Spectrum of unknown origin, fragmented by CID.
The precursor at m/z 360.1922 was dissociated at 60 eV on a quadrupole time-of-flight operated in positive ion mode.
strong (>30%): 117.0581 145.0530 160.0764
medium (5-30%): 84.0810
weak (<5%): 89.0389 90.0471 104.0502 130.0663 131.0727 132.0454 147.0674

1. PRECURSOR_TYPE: [M+H]+
2. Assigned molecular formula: C19H25N3O4
3. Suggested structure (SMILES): CCOC(=O)N1CCC(NC(=O)Cn2ccc3cc(OC)ccc32)CC1
